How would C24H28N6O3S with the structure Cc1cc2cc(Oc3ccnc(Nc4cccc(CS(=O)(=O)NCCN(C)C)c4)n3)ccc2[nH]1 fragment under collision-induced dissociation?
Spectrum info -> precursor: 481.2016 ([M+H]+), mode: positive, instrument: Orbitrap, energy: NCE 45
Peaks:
strong (>30%): 329.140 [C20H17N4O+]
medium (5-30%): 72.081 [C4H10N+] 235.123 260.118
weak (<5%): 58.065 [C3H8N+] 70.029 89.107 [C4H13N2+] 160.076 312.114 [C20H14N3O+]
